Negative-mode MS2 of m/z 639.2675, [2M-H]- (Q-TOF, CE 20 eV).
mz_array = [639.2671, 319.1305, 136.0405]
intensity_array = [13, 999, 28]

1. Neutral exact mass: 320.1372
2. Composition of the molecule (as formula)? C16H20N2O5
3. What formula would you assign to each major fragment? 319.1305 C16H19N2O5-
4. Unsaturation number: 8
5. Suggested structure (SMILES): NC(=O)c1ccc(OCC(=O)N2CCCC(C)C2C(=O)O)cc1
